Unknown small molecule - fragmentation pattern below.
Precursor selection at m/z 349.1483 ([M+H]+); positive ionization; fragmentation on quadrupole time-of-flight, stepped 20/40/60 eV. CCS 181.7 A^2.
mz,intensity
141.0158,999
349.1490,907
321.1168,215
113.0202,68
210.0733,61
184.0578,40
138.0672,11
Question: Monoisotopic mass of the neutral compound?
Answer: 348.1398
Question: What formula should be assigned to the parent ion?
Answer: C17H19F2N4O2+
Question: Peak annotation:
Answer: 321.1168 C15H15F2N4O2+, 210.0733 C11H10F2NO+, 184.0578 C9H8F2NO+, 141.0158 C7H3F2O+, 113.0202 C6H3F2+
Question: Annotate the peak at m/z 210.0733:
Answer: C11H10F2NO+
Question: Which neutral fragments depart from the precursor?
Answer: C2H4 (ethylene) to 321.1168
Question: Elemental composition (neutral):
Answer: C17H18F2N4O2
Question: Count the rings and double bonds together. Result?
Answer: 10
Question: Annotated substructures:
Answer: amide; aniline nitrogen; benzene ring; piperazine; pyrimidine; aryl fluoride
Question: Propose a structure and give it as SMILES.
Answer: CCOc1cc(N2CCN(C(=O)c3c(F)cccc3F)CC2)ncn1
Question: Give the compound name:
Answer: 4-[4-(2,6-difluorobenzoyl)piperazin-1-yl]-6-ethoxypyrimidine
